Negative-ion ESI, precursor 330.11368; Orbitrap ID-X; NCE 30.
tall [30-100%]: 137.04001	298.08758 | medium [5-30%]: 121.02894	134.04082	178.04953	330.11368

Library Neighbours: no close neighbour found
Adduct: [M-H]-
Candidate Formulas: C13H18F5NO3 (+0.8 ppm), C12H27FNO2PS2 (+1.4 ppm), C14H23ClN3O2P (-2.1 ppm), C15H23Cl2N3O (-2.6 ppm), C18H18FNO4 (-3.1 ppm); 31 CHNOPSFCl formulas within 5 ppm
Formula: C18H18FNO4
Fragments: 298.08758 C17H13FNO3-; 134.04082 C8H5FN-; 121.02894 C7H5O2-
Groups: ester, amide, methoxy, benzene ring, aryl fluoride
Smiles: COC(=O)c1ccc(C(=O)NCC(OC)c2cccc(F)c2)cc1
